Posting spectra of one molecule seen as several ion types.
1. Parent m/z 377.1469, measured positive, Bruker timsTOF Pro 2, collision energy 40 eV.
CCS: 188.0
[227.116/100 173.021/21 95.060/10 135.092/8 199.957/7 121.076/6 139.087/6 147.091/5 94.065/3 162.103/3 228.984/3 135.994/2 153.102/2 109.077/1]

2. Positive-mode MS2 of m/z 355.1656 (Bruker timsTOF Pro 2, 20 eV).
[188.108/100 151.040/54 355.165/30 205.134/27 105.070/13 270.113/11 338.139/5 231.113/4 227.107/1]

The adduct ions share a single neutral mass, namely 354.1577 from 377.1469 as [M+Na]+; 354.1583 from 355.1656 as [M+H]+.
Formula	C20H22N2O4
Fragments	from the [M+Na]+ precursor, 227.116 C12H16N2NaO+, 173.021 C8H6NaO3+, 147.091 C9H11N2+, 135.092 C8H11N2+, 94.065 C6H8N+
Smiles	COc1cccc(C(=O)NCc2cccc(CN3CCCC3=O)c2)c1O
